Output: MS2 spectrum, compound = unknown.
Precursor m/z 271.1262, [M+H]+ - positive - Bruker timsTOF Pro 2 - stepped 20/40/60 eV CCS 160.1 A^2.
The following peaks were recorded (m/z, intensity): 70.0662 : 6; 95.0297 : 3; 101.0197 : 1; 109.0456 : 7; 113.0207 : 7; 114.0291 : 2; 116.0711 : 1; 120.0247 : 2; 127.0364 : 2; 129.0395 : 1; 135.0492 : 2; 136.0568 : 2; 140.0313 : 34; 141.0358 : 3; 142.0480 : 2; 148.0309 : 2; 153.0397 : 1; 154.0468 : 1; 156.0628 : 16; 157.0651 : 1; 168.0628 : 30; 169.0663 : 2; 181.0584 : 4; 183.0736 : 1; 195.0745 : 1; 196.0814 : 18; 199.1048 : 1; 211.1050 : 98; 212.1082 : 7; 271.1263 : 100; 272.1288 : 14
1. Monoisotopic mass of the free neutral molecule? 270.1180
2. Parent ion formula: C13H17F2N2O2+
3. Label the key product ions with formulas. 211.1050 C11H13F2N2+, 196.0814 C10H10F2N2+, 181.0584 C9H7F2N2+, 168.0628 C9H8F2N+, 156.0628 C8H8F2N+, 140.0313 C7H4F2N+, 113.0207 C6H3F2+, 70.0662 C4H8N+
4. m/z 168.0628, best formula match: C9H8F2N+
5. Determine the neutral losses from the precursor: C2H4O2 (acetic acid) to 211.1050
6. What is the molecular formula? C13H16F2N2O2
7. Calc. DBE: 6
8. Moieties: carboxylic acid, tertiary amine, aniline nitrogen, benzene ring, piperazine, aryl fluoride
9. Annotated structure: O=C(O)CCN1CCN(c2cc(F)ccc2F)CC1
